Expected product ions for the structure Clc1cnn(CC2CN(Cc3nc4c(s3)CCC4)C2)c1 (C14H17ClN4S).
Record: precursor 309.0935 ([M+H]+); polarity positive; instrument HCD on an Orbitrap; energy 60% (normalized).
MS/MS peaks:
        Mass    Abundance
-------------------------
     55.0540            3
     82.0648            5
     94.0648            3
     97.0103           15
    111.0260            3
    115.0055            5
    138.0369          100
    155.0369            4
    184.0637           12
